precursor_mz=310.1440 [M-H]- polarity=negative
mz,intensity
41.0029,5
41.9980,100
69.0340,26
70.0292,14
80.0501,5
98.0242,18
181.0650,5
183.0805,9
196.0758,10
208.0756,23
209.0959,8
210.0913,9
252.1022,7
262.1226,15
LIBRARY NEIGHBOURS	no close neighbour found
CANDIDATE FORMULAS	C14H30ClNS2 (+1.5 ppm), C19H21NO3 (-2.8 ppm), C12H26NO6P (+4.8 ppm); 15 CHNOPSFCl formulas within 5 ppm
FORMULA	C19H21NO3
DIAGNOSTIC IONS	41.9980 = cyanate
SMILES	c1(-c2ccccc2)ccc(C(=O)NCC2(O)CCOCC2)cc1
INSTRUMENT	Orbitrap ID-X
COLLISION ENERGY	60% (normalized)
